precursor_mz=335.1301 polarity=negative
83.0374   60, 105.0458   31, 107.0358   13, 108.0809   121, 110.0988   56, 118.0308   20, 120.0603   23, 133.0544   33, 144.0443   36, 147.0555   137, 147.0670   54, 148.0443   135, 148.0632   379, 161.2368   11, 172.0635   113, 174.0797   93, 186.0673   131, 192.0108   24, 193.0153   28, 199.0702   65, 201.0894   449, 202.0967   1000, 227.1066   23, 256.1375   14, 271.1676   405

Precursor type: [M-H]-. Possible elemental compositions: C14H20N6O2S (+1.6 ppm), C8H22F2N6O4S (-5.2 ppm), C16H29ClOS2 (+7.6 ppm), C15H25FO5S (-9.8 ppm); 62 CHNOPSFCl formulas within 10 ppm. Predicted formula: C14H20N6O2S. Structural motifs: sulfonamide, pyrimidine. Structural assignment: Cc1cc(N2CC(S(=O)(=O)NC3CCCC3)C2)n2ncnc2n1. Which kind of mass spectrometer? Bruker timsTOF Pro 2. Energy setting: 40 eV. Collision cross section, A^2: 185.7.
